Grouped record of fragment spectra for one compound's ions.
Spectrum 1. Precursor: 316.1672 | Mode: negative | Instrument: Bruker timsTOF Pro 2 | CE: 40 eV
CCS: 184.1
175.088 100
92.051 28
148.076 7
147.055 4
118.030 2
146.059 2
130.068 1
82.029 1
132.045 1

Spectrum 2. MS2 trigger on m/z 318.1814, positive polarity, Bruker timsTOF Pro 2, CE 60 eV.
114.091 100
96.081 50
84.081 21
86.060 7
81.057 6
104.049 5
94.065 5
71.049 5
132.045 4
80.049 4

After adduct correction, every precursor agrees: 317.1745 from 316.1672 as [M-H]-, 317.1741 from 318.1814 as [M+H]+.
Formula	C17H23N3O3
Fragments	from the [M-H]- precursor, 175.088 C10H11N2O-, 148.076 C9H10NO-, 147.055 C8H7N2O-, 92.051 C6H6N-
Smiles	O=C(CN1CCCC(O)C1)Nc1cccc(C(=O)NC2CC2)c1
Name	N-cyclopropyl-3-[2-(3-hydroxypiperidin-1-yl)acetamido]benzamide
